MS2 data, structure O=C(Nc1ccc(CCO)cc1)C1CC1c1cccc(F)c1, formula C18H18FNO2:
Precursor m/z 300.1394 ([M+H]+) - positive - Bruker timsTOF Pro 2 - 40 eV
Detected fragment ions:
>30% | 145.0453 [C10H6F+] 135.0609 [C9H8F+] 120.0811 [C8H10N+]
5-30% | 163.0560 [C10H8FO+] 133.0451 [C9H6F+] 115.0545 [C9H7+] 109.0450 [C7H6F+] 103.0544 [C8H7+]
<5% | 106.0655 [C7H8N+] 94.0647 [C6H8N+] 77.0386 [C6H5+]
